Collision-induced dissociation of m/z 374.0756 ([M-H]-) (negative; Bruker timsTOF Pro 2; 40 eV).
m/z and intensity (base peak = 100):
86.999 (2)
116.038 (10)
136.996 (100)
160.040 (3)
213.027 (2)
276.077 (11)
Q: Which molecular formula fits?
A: C18H12F3N3O3
Q: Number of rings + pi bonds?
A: 13
Q: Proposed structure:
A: O=C(Nc1ccc2c(c1)CCO2)c1ccc(-c2noc(C(F)(F)F)n2)cc1
